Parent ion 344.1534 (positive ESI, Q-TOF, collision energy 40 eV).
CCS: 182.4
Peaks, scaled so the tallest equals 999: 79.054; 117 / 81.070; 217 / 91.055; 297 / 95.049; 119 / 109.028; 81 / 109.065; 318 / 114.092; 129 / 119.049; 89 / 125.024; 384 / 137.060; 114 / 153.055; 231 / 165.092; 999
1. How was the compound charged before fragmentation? [M+H]+
2. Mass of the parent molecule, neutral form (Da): 343.1453
3. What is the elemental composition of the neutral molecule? C16H25NO5S
4. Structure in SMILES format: CCOc1ccc(S(=O)(=O)N2CC(C)C(CO)C2)cc1OCC
